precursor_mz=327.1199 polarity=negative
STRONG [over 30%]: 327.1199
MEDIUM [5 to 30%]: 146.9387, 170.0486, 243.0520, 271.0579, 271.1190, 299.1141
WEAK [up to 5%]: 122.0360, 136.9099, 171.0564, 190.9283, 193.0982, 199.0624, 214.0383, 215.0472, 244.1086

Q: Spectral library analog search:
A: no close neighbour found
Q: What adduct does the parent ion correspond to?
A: [M-H]-
Q: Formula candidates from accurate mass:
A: C15H19ClF2N4 (+1.7 ppm), C7H17F5N6O3 (-3.2 ppm), C15H16N6O3 (-3.7 ppm), C13H15F3N6O (+3.8 ppm); 29 CHNOPSFCl formulas within 5 ppm
Q: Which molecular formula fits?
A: C15H16N6O3
Q: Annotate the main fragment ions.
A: 271.0579 C11H7N6O3-
Q: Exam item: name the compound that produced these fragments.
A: IOX4
Q: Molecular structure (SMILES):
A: CC(C)(C)OC(=O)c1ccc(-n2[nH]cc(-n3ccnn3)c2=O)nc1
Q: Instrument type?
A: Orbitrap ID-X
Q: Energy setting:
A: NCE 20
